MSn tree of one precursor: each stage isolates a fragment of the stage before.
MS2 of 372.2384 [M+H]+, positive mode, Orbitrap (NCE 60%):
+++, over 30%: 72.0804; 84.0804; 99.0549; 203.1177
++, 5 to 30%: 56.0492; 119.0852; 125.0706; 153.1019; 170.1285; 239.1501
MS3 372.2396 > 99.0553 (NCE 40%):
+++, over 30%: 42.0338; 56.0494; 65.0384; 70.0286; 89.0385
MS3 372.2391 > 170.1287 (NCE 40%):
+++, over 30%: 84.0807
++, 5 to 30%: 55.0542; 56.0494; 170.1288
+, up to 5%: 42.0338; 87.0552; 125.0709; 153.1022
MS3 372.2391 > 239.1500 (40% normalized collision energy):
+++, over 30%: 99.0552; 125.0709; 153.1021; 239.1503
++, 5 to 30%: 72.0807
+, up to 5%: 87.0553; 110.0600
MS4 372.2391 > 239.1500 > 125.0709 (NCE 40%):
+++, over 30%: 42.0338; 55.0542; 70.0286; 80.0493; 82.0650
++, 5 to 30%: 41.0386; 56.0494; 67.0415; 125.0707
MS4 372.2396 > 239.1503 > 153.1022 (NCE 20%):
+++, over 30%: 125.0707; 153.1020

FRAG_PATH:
C20H30N5O2+ -(C16H23N3O)-> C4H7N2O+
C20H30N5O2+ -(C12H14N2O)-> C8H16N3O+
C20H30N5O2+ -(C9H11N)-> C11H19N4O2+ -(C5H10N2O)-> C6H9N2O+
C20H30N5O2+ -(C9H11N)-> C11H19N4O2+ -(C3H6N2O)-> C8H13N2O+
FORMULA: C20H29N5O2
SMILES: O=C(NCCN1CCc2ccccc2C1)N1CCC(N2CCNC2=O)CC1
